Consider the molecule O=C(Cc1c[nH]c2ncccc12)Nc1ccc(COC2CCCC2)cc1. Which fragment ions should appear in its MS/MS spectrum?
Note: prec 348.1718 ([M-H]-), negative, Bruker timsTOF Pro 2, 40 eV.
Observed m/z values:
tall, 30-100%: 129.0458 [C8H5N2-]	131.0620 [C8H7N2-]
medium, 5-30%: 83.0516 [C5H7O-]	85.0660 [C5H9O-]	106.0672 [C7H8N-]	348.1746 [C21H22N3O2-]
short, 0-5%: 132.0442 [C8H6NO-]	158.0490 [C9H6N2O-]
